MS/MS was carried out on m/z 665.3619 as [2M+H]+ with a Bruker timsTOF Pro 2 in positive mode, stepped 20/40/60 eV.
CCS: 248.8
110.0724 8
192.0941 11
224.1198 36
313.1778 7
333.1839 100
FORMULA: C16H21FN6O
NAME: 4-ethyl-5-fluoro-6-[(2S,4R)-4-methoxy-2-{5H,6H,7H-pyrrolo[2,1-c][1,2,4]triazol-3-yl}pyrrolidin-1-yl]pyrimidine
SMILES: c1(N2CC(OC)CC2c2nnc3n2CCC3)ncnc(CC)c1F
